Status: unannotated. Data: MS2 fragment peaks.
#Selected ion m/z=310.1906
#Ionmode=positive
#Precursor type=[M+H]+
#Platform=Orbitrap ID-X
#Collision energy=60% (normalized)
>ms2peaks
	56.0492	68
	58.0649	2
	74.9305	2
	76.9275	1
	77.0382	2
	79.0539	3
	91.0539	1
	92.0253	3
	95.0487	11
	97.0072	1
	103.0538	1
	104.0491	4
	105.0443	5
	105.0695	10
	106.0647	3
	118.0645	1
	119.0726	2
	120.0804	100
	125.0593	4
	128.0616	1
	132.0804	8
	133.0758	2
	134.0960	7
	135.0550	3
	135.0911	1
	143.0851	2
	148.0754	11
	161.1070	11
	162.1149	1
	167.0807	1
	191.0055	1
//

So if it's [M+H]+, the molecule itself is 310.1906 - 1.0073 = 309.1833 Da.
7 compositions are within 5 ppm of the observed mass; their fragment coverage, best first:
C19H23N3O -2.6 ppm, 96%
C12H20FN9 +2.4 ppm, 86%
C9H21F2N9O -1.3 ppm, 38%
Annotation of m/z 148.0754 as C9H10NO+ requires C19H23N3O; C12H20FN9 cannot supply it.
With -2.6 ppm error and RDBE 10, C19H23N3O fits the fragments better than the alternatives.
Fragment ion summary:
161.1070 C10H13N2+, loss of C9H11NO
148.0754 C9H10NO+, loss of C10H14N2
132.0804 C9H10N+, loss of C10H14N2O
120.0804 C8H10N+, loss of C11H14N2O
105.0695 C8H9+, loss of C11H15N3O
95.0487 C6H7O+, loss of C13H17N3
56.0492 C3H6N+, loss of C16H18N2O
Structural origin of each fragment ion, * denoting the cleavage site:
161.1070 *N1CCN(c2ccccc2)CC1
148.0754 *N=C(C)c1ccc(OC)cc1
95.0487 *Oc1ccc(*)cc1
Compound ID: N-(1-(4-METHOXYPHENYL)ETHYLIDENE)-4-PHENYL-1-PIPERAZINAMINE; molecular formula C19H23N3O; SMILES c1cc(OC)ccc1C(C)=NN1CCN(c2ccccc2)CC1
